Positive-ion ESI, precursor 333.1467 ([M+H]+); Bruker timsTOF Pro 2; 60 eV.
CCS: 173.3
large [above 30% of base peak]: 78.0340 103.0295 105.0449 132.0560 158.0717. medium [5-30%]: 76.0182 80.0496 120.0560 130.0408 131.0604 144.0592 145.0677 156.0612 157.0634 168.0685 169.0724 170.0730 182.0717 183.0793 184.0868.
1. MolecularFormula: C18H16N6O
2. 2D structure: n1c(-c2ccccn2)noc1C1CCN(c2ncccc2C#N)CC1
